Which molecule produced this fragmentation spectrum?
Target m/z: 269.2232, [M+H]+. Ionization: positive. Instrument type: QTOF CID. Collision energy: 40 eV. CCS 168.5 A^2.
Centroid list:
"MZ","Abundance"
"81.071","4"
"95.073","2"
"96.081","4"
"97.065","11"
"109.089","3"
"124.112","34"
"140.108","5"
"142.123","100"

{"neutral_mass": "268.2151", "precursor_ion": "C15H29N2O2+", "fragments": "142.123 C8H16NO+; 140.108 C8H14NO+; 124.112 C8H14N+; 97.065 C6H9O+; 96.081 C6H10N+", "formula": "C15H28N2O2", "smiles": "CC(O)C1CCN(CC(=O)N2CCCCCC2)CC1"}
